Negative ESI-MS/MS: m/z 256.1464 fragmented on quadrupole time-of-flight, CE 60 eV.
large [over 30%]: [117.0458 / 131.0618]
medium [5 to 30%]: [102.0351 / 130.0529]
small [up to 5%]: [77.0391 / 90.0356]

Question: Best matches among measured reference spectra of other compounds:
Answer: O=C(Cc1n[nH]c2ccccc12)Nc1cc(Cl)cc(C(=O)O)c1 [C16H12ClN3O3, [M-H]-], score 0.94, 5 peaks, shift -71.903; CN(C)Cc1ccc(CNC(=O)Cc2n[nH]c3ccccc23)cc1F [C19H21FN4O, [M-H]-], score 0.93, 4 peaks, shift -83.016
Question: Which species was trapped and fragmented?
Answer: [M-H]-
Question: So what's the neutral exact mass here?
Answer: 257.1528
Question: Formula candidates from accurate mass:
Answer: C15H19N3O (+3.4 ppm), C9H21F2N3O3 (-5.5 ppm), C10H19F4N3 (+8.4 ppm), C8H16FN9 (+9.4 ppm), C12H23N3OS (-9.7 ppm); 9 CHNOPSFCl formulas within 10 ppm
Question: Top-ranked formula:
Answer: C15H19N3O
Question: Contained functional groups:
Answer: amide; benzene ring; pyrazole
Question: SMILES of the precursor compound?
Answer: O=C(Cc1n[nH]c2ccccc12)NC1CCCCC1
